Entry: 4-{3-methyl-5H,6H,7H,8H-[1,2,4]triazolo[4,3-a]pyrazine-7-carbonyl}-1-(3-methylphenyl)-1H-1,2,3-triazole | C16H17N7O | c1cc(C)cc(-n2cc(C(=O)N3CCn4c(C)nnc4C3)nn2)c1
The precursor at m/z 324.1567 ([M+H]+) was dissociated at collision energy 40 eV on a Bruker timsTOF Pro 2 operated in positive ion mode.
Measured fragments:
MAJOR (above 30% of base peak) | 158.061; 160.076; 137.083 [C6H9N4+]; 130.066; 144.081; 91.055 [C7H7+]
MODERATE (5-30%) | 254.141; 96.056 [C4H6N3+]; 110.072 [C5H8N3+]; 118.066; 139.098 [C6H11N4+]; 171.093; 172.100; 185.072; 103.055; 117.058; 151.099; 132.081
MINOR (below 5%) | 157.076; 199.088
Collision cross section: 186.1
